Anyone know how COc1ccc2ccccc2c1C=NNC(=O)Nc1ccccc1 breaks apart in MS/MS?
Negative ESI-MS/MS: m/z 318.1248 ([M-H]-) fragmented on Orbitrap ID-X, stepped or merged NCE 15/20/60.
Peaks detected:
dominant: [167.061 [C11H7N2-]; 199.087 [C12H11N2O-]]
intermediate: [318.124 [C19H16N3O2-]; 92.050 [C6H6N-]]
